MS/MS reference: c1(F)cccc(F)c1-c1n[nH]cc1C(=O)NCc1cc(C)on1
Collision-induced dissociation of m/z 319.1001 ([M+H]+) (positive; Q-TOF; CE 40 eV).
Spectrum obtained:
peak 207.0370 1000 <C10H5F2N2O+>; peak 180.0260 119; peak 152.0326 36; peak 151.0359 50
